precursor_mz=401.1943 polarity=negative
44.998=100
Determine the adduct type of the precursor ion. [M+HCOO]-. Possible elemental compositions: C18H24N6O2 (+0.1 ppm), C10H26ClFN10O (-0.7 ppm), C12H30Cl2N8 (-2.7 ppm), C23H29FS (-3.7 ppm), C16H29N4O3P (-4.6 ppm); 23 CHNOPSFCl formulas within 5 ppm. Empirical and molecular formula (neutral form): C18H24N6O2. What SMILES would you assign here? NC(=O)CCN(Cc1ccccc1)C(=O)c1cn(C2CCNCC2)nn1. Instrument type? Orbitrap ID-X. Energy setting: NCE 15.
